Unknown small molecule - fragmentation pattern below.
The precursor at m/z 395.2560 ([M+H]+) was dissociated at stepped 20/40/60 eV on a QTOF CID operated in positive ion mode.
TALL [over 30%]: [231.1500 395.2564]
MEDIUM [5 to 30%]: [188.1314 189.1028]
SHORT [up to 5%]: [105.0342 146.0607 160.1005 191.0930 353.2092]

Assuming [M+H]+, what neutral mass results? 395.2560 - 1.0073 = 394.2487 Da.
Of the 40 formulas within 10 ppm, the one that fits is C22H30N6O (+1.6 ppm, RDBE 11).
Subformula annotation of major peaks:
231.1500 C14H19N2O+, loss of C8H12N4
191.0930 C9H11N4O+, loss of C13H20N2
189.1028 C11H13N2O+, loss of C11H18N4
188.1314 C12H16N2+, loss of C10H15N4O
160.1005 C10H12N2+, loss of C12H19N4O
146.0607 C9H8NO+, loss of C13H23N5
105.0342 C7H5O+, loss of C15H26N6; benzoyl
The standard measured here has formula C22H30N6O and structure CC(C)N1CCN(c2ccc(C(=O)Nc3cncnc3N3CCCC3)cc2)CC1.
